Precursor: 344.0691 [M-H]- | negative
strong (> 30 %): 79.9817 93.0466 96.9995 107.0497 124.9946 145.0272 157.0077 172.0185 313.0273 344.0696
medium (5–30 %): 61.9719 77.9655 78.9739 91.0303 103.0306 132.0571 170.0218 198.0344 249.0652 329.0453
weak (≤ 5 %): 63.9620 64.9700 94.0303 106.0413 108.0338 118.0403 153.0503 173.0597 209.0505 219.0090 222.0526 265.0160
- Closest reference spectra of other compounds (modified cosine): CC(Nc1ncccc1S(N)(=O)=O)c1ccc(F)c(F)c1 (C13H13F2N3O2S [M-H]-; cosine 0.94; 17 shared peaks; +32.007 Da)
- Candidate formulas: C17H16NO5P (-0.7 ppm), C12H8F5N7 (+0.7 ppm), C14H14F3N3O2S (+1.4 ppm), C10H16N7O3PS (-2.7 ppm), C11H13ClF5N5 (-4.6 ppm); 97 CHNOPSFCl formulas within 10 ppm
- What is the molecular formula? C14H14F3N3O2S
- SMILES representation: CC(Nc1ncccc1S(N)(=O)=O)c1ccc(C(F)(F)F)cc1
- Instrument: Bruker timsTOF Pro 2
- Collision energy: 40 eV
- Collision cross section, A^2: 175.7
